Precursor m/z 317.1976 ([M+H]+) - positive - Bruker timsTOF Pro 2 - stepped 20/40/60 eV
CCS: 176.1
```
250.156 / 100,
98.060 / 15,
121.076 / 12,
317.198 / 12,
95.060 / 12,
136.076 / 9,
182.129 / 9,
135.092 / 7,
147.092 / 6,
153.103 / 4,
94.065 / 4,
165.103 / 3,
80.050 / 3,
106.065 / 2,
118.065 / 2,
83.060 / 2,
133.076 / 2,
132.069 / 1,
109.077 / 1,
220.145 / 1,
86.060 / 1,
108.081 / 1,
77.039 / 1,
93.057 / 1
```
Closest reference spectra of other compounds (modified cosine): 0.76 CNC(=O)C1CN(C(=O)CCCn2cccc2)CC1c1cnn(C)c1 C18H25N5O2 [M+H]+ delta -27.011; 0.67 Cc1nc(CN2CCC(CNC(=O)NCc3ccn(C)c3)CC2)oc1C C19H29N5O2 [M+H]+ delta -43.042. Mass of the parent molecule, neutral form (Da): 316.1899. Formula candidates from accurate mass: C9H26ClFN8O (+0.3 ppm), C8H26FN8O2P (+0.9 ppm), C17H24N4O2 (+1.3 ppm), C10H21FN10O (+6.1 ppm); 19 CHNOPSFCl formulas within 10 ppm. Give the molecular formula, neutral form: C17H24N4O2. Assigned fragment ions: 250.156 C13H20N3O2+; 121.076 C7H9N2+; 98.060 C5H8NO+. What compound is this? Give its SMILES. Cn1cc(C2CN(C(=O)CCCn3cccc3)CC2CO)cn1.
